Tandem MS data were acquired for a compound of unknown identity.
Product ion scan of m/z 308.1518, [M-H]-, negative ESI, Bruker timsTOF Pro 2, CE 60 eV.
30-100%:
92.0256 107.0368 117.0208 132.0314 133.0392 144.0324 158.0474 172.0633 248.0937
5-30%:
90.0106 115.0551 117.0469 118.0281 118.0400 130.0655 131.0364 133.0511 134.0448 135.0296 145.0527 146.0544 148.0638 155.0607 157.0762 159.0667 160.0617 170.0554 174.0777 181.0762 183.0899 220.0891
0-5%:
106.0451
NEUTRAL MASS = 309.1590
PRECURSOR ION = C17H18N5O-
FORMULA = C17H19N5O
GROUPS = aniline nitrogen, benzene ring, morpholine, pyrazole, pyrimidine
SMILES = Cc1ccccc1C1CN(c2ncnc3[nH]ncc23)C(C)CO1
